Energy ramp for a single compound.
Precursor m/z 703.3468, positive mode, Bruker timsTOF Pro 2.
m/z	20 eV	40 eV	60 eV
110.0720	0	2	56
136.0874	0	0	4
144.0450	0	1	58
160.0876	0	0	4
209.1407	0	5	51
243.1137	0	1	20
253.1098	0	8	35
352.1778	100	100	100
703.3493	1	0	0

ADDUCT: [2M+H]+
FRAGMENTS: 352.1778 C19H22N5O2+, 243.1137 C14H15N2O2+, 209.1407 C10H17N4O+, 144.0450 C9H6NO+, 110.0720 C5H8N3+
FORMULA: C19H21N5O2
SMILES: COC1CC(c2nnc3n2CCC3)N(C(=O)c2cc3ccccc3[nH]2)C1
